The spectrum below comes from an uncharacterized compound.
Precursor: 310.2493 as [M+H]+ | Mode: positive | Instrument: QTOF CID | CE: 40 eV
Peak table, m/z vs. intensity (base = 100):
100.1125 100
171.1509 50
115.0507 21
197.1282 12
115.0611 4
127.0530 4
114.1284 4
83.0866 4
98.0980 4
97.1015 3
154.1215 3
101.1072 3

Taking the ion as [M+H]+, the neutral mass is 310.2493 - 1.0073 = 309.2420 Da.
10 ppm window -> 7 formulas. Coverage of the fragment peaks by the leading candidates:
C17H31N3O2 +1.3 ppm, 96%
C12H32ClN7 +4.0 ppm, 56%
C10H28FN9O +6.3 ppm, 86%
C15H30F3N3 +9.2 ppm, 61%
C13H27N9 +10.0 ppm, 64%
On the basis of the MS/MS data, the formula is C17H31N3O2 (+1.3 ppm; 4 rings and double bonds).
Major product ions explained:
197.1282 C10H17N2O2+, loss of C7H15N
171.1509 C9H19N2O+, loss of C8H13NO
115.0507 C4H7N2O2+, loss of C13H25N
114.1284 C7H16N+, loss of C10H16N2O2
100.1125 C6H14N+, loss of C11H18N2O2
This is 1-cycloheptyl-3-[1-(2-methylpiperidin-1-yl)-1-oxopropan-2-yl]urea (C17H31N3O2): CC(NC(=O)NC1CCCCCC1)C(=O)N1CCCCC1C
